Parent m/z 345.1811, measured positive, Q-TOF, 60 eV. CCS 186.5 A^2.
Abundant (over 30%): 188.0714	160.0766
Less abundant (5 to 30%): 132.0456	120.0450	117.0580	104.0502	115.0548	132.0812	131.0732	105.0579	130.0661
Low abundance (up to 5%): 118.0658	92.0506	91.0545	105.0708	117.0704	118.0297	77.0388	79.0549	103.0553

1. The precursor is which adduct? [M+H]+
2. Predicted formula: C19H24N2O4
3. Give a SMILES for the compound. O=C(O)CCC1CCCCN1C(=O)c1ccc(N2CCCC2=O)cc1
4. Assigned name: 3-{1-[4-(2-oxopyrrolidin-1-yl)benzoyl]piperidin-2-yl}propanoic acid
